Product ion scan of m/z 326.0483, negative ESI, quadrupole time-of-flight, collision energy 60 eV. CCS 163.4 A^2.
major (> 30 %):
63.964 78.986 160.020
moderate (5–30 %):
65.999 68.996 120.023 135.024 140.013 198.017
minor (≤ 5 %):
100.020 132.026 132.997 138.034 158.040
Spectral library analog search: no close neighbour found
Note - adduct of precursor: [M-H]-
Deduce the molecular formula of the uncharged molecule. C12H13F4NO3S
Q: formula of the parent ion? C12H12F4NO3S-
Give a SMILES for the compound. CS(=O)(=O)CCC(=O)NC(c1ccc(F)cc1)C(F)(F)F
Identified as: 3-methanesulfonyl-N-[2,2,2-trifluoro-1-(4-fluorophenyl)ethyl]propanamide
